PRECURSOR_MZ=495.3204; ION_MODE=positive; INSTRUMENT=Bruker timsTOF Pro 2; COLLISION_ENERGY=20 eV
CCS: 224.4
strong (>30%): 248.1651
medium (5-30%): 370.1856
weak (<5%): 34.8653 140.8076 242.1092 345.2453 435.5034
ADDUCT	[2M+H]+
FORMULA	C15H21NO2
FRAGMENTS	248.1651 C15H22NO2+
